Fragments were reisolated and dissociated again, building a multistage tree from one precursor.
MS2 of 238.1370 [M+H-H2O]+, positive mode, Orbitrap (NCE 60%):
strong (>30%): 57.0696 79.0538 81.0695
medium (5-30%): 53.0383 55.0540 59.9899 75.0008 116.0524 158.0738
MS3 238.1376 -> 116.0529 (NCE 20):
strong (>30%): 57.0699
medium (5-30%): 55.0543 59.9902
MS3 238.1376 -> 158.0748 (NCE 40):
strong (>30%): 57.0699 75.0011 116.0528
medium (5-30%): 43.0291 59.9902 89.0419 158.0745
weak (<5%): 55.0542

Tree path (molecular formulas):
C12H20N3S+ -(C6H8)-> C6H12N3S+
Formula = C12H21N3OS
Smiles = CC(C)(C)c1nsc(NCC2(O)CCCC2)n1
